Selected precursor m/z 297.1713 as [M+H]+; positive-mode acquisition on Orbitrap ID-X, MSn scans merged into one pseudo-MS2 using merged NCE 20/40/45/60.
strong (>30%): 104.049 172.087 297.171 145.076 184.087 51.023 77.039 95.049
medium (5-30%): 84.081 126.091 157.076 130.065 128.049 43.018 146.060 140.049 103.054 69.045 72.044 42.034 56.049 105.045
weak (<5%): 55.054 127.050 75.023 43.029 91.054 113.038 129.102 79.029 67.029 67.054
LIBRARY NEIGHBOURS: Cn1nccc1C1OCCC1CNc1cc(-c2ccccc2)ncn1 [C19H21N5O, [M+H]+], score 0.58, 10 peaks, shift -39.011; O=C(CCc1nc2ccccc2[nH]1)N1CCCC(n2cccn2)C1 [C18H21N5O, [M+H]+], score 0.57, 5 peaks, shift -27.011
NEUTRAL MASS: 296.1637
CANDIDATE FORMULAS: C17H20N4O (+1.1 ppm), C17H28S2 (+2.6 ppm), C14H21FN4O2 (-2.8 ppm), C15H25N2O2P (-4.5 ppm); 8 CHNOPSFCl formulas within 5 ppm
FORMULA: C17H20N4O
FRAGMENTS: 184.087 C11H10N3+; 172.087 C10H10N3+; 145.076 C9H9N2+; 77.039 C6H5+; 51.023 C4H3+
GROUPS: amide; benzene ring; piperidine; pyrimidine
SMILES: CC(=O)N1CCC(Nc2cc(-c3ccccc3)ncn2)CC1
